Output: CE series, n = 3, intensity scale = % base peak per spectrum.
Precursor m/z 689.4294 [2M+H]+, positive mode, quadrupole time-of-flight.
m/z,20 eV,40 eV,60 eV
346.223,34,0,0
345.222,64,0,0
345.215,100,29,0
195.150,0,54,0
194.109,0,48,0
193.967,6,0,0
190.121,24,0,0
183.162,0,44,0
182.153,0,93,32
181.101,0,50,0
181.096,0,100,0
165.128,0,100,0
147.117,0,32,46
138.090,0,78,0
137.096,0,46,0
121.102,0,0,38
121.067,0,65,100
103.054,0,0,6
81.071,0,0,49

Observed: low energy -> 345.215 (C20H29N2O3+) base peak; high energy -> 121.067 (C8H9O+) base peak.
Peak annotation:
345.215 C20H29N2O3+; 195.150 C11H19N2O+; 190.121 C12H16NO+; 182.153 C11H20NO+; 181.096 C9H13N2O2+; 165.128 C11H17O+; 147.117 C11H15+; 138.090 C8H12NO+
Chemical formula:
C20H28N2O3
Suggested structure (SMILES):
CC(NC(=O)N1CC2(CCC2)C1C1CCOCC1)c1cccc(O)c1
